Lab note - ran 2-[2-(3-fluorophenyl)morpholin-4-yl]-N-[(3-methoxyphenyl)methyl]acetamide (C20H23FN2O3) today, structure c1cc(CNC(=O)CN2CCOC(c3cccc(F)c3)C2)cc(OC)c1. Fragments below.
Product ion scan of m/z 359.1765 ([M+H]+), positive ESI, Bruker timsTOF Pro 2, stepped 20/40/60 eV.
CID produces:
30-100%: [359.1769 [C20H24FN2O3+] / 194.0984 [C11H13FNO+] / 121.0659]
5-30%: [221.1295 / 164.0882 [C10H11FN+] / 150.0804 / 149.0651 [C9H8FN+] / 148.0569 [C9H7FN+] / 135.0555 [C7H7N2O+] / 123.0615 [C8H8F+] / 109.0461 [C7H6F+] / 103.0552 / 91.0558]
0-5%: [176.0888 [C11H11FN+] / 147.0609 [C10H8F+] / 136.0569 [C8H7FN+] / 133.0457 [C9H6F+] / 77.0399]
Ion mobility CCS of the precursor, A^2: 194.5
